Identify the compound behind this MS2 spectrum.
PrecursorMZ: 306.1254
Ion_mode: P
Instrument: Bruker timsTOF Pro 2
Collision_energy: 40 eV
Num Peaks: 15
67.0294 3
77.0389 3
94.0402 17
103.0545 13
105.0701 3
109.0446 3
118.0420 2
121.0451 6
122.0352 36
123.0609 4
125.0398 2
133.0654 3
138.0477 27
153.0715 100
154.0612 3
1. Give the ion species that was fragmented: [M+H]+
2. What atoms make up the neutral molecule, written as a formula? C15H16FN3O3
3. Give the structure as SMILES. COC(=O)c1ccc(NC(C)c2ccc(OC)c(F)c2)nn1
4. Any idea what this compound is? methyl 6-{[1-(3-fluoro-4-methoxyphenyl)ethyl]amino}pyridazine-3-carboxylate
